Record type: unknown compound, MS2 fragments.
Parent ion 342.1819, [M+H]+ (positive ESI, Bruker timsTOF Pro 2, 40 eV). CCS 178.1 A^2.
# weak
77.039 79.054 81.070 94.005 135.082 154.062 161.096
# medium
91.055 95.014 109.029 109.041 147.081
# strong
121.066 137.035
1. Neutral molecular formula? C19H23N3O3
2. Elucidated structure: COc1ccc(C2CCCCCN2C(=O)c2ccc(=O)n(C)n2)cc1
